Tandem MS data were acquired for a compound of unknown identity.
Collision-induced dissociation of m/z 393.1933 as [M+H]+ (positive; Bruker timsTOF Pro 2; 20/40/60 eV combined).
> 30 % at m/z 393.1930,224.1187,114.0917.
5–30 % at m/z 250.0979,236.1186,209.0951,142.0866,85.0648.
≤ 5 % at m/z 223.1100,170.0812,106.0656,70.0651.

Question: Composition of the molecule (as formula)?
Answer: C22H24N4O3
Question: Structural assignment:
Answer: Cn1c(-c2ccc(NC(=O)CN3CCCCC(O)C3=O)cc2)nc2ccccc21
